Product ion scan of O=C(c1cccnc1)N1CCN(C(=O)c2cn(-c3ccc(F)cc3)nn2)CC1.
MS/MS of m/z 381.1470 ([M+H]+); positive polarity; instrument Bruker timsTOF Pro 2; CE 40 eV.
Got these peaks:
78.0343 (19, C5H4N+), 84.0684 (2, C4H8N2+), 95.0296 (3, C6H4F+), 106.0290 (42, C6H4NO+), 108.0448 (5, C6H6NO+), 109.0454 (4, C7H6F+), 122.0405 (6), 134.0405 (9), 135.0517 (2), 136.0563 (4), 146.0404 (3), 149.0713 (2, C8H9N2O+), 162.0352 (38), 162.0716 (14), 164.0508 (100), 177.0825 (3), 190.0976 (3, C10H12N3O+)
